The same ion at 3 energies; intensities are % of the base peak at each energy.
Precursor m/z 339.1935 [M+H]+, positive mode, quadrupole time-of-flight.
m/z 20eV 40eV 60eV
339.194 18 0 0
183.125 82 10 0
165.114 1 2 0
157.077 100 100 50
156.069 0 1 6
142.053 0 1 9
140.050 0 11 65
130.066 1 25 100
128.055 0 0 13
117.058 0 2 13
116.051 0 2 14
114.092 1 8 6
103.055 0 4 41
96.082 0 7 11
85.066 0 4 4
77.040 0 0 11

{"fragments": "183.125 C8H15N4O+; 157.077 C10H9N2+; 140.050 C10H6N+; 96.082 C6H10N+; 77.040 C6H5+", "formula": "C18H22N6O", "smiles": "OC1(Cn2ccnn2)CCCN(Cc2c[nH]nc2-c2ccccc2)C1"}
